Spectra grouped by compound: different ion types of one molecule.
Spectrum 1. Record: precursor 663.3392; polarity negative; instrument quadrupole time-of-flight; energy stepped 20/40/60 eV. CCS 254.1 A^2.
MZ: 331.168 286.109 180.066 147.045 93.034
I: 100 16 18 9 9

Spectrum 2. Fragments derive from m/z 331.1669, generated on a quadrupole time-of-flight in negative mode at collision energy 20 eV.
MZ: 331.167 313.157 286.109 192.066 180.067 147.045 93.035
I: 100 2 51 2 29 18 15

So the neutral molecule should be 332.1732 from 663.3392 as [2M-H]-, 332.1742 from 331.1669 as [M-H]-.
FORMULA	C18H24N2O4
FRAGMENTS	from the [2M-H]- precursor, 331.168 C18H23N2O4-, 286.109 C16H16NO4-, 180.066 C9H10NO3-, 147.045 C9H7O2-, 93.034 C6H5O-
SMILES	CN(C)C(=O)C1CC2OCCC2N1C(=O)CCc1ccccc1O
NAME	(3aS,6aS)-4-[3-(2-hydroxyphenyl)propanoyl]-N,N-dimethyl-hexahydro-2H-furo[3,2-b]pyrrole-5-carboxamide
